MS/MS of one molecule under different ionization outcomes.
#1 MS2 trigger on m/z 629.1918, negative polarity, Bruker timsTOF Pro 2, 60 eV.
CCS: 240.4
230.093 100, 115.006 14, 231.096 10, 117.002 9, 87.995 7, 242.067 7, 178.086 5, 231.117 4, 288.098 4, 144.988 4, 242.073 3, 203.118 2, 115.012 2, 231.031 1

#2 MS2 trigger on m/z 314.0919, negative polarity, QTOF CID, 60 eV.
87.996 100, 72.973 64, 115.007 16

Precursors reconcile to 315.0995 from 629.1918 as [2M-H]-, 315.0992 from 314.0919 as [M-H]-.
Neutral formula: C13H18ClN3O4. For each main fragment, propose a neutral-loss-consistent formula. from the [M-H]- precursor, 115.007 C4H4ClN2-. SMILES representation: Cn1ncc(Cl)c1C(=O)N(CCC(=O)O)CC1CCCO1.
